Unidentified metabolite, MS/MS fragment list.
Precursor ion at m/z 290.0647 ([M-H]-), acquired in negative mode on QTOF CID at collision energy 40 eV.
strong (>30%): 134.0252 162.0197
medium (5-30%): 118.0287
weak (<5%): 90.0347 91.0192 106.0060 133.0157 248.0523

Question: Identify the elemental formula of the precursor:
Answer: C15H10F2NO3-
Question: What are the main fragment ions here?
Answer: 162.0197 C8H4NO3-, 134.0252 C7H4NO2-, 118.0287 C7H4NO-
Question: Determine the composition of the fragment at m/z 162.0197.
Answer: C8H4NO3-
Question: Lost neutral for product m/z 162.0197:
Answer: C7H6F2
Question: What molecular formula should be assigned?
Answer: C15H11F2NO3
Question: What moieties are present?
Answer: lactam, benzene ring, aryl fluoride
Question: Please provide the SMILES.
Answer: O=C1COc2cccc(OCc3ccc(F)c(F)c3)c2N1
